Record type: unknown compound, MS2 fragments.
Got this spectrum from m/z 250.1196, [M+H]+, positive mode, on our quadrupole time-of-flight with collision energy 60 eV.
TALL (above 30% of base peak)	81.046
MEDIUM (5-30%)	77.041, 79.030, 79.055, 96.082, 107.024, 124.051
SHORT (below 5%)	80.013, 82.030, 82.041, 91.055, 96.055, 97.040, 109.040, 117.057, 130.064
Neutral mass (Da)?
249.1113
Precursor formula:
C12H16N3O3+
Fragment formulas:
124.051 C5H6N3O+; 107.024 C5H3N2O+; 96.082 C6H10N+; 82.030 C4H4NO+; 81.046 C4H5N2+; 79.055 C6H7+; 79.030 C4H3N2+; 77.041 C6H5+
Ion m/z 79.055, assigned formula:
C6H7+
Which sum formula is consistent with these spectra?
C12H15N3O3
Q: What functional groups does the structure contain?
carboxylic acid; amide
2D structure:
O=C(NC1CCC(C(=O)O)CC1)c1ccnnc1
Putative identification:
4-(pyridazine-4-amido)cyclohexane-1-carboxylic acid
